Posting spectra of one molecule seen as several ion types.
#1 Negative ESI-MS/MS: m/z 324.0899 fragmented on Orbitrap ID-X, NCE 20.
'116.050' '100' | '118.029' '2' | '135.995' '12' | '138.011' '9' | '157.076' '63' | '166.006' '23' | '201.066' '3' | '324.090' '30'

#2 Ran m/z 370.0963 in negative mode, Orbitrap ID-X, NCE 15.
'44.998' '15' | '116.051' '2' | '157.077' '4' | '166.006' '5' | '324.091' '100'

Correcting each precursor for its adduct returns 325.0972 from 324.0899 as [M-H]-; 325.0981 from 370.0963 as [M+HCOO]-.
formula	C18H16ClN3O
fragments	from the [M+HCOO]- precursor, 324.091 C18H15ClN3O-, 166.006 C8H5ClNO-, 157.077 C10H9N2-
smiles	c1(Cl)ccc(CNC(=O)c2cc(C)nn2-c2ccccc2)cc1
name	N-[(4-CHLOROPHENYL)METHYL]-3-METHYL-1-PHENYL-1H-PYRAZOLE-5-CARBOXAMIDE
